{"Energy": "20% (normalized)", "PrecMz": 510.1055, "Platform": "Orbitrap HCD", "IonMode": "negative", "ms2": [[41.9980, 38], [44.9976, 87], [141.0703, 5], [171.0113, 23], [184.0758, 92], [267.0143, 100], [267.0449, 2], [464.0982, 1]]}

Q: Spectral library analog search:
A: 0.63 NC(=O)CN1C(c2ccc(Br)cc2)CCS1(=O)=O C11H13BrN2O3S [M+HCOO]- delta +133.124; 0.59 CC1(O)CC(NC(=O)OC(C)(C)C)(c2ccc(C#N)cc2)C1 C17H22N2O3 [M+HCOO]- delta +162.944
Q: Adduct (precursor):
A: [M+HCOO]-
Q: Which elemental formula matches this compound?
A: C25H23NO4S2
Q: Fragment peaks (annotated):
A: 267.0143 C12H11O3S2-; 171.0113 C7H7O3S-; 41.9980 CNO-
Q: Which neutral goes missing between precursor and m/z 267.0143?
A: C14H13NO3
Q: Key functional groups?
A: amide; sulfone; methoxy; benzene ring; thiophene
Q: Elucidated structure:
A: COc1ccc(S(=O)(=O)C(CNC(=O)Cc2cccc3ccccc23)c2cccs2)cc1
